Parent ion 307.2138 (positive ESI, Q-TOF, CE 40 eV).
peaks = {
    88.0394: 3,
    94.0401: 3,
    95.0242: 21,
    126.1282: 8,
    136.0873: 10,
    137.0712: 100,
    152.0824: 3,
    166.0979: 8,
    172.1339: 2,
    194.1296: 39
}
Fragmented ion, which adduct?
[M+H]+
Candidate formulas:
C14H31N2O3P (-2.3 ppm), C16H26N4O2 (+3.1 ppm), C13H30N4O2S (-7.9 ppm), C11H24F2N8 (-8.7 ppm); 11 CHNOPSFCl formulas within 10 ppm
Molecular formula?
C16H26N4O2
Inferred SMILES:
CC(C)CC1C(=O)NCCCN1C(=O)c1ccn(C(C)C)n1
